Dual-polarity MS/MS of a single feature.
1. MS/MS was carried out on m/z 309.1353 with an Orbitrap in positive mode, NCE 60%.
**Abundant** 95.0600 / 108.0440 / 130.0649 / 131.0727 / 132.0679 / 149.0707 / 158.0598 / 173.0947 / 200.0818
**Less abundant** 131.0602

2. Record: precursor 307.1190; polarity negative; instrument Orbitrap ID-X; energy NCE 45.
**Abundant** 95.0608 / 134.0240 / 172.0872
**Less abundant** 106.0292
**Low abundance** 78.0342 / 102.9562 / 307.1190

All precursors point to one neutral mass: 308.1280 from 309.1353 as [M+H]+, 308.1263 from 307.1190 as [M-H]-.
formula	C17H16N4O2
fragments	from the [M-H]- precursor, 172.0872 C10H10N3-, 106.0292 C6H4NO-, 95.0608 C5H7N2-
smiles	Cc1cc(C)n(-c2ccc(C(=O)Nc3ccc(O)cc3)cn2)n1
name	6-(3,5-DIMETHYL-1H-PYRAZOL-1-YL)-N-(4-HYDROXYPHENYL)PYRIDINE-3-CARBOXAMIDE
